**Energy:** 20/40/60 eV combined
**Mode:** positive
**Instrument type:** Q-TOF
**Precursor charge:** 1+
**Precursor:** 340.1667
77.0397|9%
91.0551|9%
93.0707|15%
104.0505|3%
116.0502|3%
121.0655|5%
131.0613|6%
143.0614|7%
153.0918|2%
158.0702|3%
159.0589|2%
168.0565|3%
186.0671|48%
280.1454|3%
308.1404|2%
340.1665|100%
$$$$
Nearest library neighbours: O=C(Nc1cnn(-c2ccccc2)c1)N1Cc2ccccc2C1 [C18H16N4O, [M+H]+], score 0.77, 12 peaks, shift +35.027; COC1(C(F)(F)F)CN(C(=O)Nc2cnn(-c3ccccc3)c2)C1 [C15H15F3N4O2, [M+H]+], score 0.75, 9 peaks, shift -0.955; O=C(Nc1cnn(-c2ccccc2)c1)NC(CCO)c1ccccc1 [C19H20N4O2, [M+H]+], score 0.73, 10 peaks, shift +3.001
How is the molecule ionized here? [M+H]+
Top-ranked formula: C19H21N3O3
Deduce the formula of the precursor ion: C19H22N3O3+
Which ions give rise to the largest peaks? 186.0671 C10H8N3O+; 93.0707 C7H9+; 77.0397 C6H5+
Annotated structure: COC(=O)C1(C(=O)Nc2cnn(-c3ccccc3)c2)CC2(CCC2)C1
